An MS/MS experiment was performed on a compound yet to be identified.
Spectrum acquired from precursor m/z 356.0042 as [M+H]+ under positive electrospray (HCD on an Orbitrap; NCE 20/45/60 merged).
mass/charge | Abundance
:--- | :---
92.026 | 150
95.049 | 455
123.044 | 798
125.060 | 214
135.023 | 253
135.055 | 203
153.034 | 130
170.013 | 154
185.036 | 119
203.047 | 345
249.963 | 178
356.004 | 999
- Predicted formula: C14H15BrNO3P
- Functional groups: methoxy, aniline nitrogen, benzene ring, aryl bromide
- Can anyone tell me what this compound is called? 4-methoxyphenyl N-(3-bromophenyl)-P-methylphosphonamidoate
- Give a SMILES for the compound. COc1ccc(OP(C)(=O)Nc2cccc(Br)c2)cc1
